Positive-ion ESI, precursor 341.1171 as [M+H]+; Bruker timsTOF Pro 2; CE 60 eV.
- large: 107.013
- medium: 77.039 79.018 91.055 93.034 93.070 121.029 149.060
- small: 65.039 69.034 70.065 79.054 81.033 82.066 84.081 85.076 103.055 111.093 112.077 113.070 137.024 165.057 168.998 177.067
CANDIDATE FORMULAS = C15H20N2O5S (+1.6 ppm), C9H18F5N4O2P (+3.1 ppm), C15H20F4O2S (-6.4 ppm); 83 CHNOPSFCl formulas within 10 ppm
FORMULA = C15H20N2O5S
PRECURSOR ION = C15H21N2O5S+
FRAGMENTS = 149.060 C9H9O2+; 107.013 C6H3O2+; 91.055 C7H7+; 79.018 C5H3O+; 77.039 C6H5+
DIAGNOSTIC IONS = 77.039 = phenyl
SMILES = CC1(C)C(=O)NCCN1S(=O)(=O)c1ccc2c(c1)OCCCO2
